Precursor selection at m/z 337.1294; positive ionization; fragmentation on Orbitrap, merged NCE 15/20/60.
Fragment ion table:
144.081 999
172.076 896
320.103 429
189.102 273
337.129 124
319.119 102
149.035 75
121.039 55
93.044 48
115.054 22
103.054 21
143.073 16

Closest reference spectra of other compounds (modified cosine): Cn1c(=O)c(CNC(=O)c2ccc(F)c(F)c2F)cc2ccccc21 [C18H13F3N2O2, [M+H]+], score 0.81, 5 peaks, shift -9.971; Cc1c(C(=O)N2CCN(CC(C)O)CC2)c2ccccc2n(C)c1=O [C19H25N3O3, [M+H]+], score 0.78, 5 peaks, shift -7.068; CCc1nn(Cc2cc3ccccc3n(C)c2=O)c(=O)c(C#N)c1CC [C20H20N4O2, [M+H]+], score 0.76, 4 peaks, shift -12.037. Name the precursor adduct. [M+H]+. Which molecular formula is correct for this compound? C18H16N4O3. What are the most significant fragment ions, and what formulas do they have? 320.103 C18H14N3O3+; 319.119 C18H15N4O2+; 189.102 C11H13N2O+; 172.076 C11H10NO+; 144.081 C10H10N+. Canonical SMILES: Cn1c(=O)c(CNC(=O)c2cccnc2C(N)=O)cc2ccccc21.
